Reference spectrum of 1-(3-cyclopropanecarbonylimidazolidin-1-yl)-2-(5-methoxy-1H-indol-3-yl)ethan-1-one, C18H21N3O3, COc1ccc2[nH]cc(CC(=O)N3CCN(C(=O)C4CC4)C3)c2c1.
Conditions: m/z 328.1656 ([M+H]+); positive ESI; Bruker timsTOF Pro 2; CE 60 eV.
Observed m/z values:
strong (>30%): 145.0539 160.0762 184.0635 157.0539 90.0478 112.0752 198.0780 185.0903 146.0618 115.0521
medium (5-30%): 145.0502 172.0776
weak (<5%): 150.0269
